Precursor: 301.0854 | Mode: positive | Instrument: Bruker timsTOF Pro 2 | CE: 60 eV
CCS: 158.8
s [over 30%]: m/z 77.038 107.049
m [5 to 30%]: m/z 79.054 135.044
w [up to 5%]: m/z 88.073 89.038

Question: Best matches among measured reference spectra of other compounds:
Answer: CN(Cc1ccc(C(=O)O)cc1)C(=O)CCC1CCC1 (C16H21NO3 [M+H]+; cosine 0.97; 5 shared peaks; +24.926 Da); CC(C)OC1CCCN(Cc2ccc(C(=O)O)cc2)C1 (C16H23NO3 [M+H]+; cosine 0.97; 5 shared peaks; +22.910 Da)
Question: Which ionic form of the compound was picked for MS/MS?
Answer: [M+H]+
Question: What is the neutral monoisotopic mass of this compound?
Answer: 300.0780
Question: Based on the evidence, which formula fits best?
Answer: C12H16N2O5S
Question: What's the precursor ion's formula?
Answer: C12H17N2O5S+
Question: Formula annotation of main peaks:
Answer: 135.044 C8H7O2+; 107.049 C7H7O+; 89.038 C7H5+; 79.054 C6H7+; 77.038 C6H5+
Question: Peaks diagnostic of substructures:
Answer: 77.038 = phenyl
Question: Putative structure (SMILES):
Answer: O=C(O)c1ccc(CNS(=O)(=O)N2CCOCC2)cc1
